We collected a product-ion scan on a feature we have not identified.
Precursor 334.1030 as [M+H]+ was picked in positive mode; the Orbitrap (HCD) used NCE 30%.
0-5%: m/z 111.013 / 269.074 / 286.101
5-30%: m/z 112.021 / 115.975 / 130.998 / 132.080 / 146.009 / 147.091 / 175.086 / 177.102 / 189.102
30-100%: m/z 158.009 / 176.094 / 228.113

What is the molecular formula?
C16H19N3OS2
Structure, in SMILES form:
CSCc1cnc(CNc2ccc3c(c2)CCCC(=O)N3)s1
